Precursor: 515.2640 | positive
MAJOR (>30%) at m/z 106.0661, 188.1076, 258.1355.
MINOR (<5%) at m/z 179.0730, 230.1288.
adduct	[2M+H]+
formula	C13H15N5O
groups	amide, benzene ring
smiles	O=C(Nc1ccc(Cc2nnn[nH]2)cc1)C1CCC1
instrument	Bruker timsTOF Pro 2
collision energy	stepped 20/40/60 eV
ccs	223.8
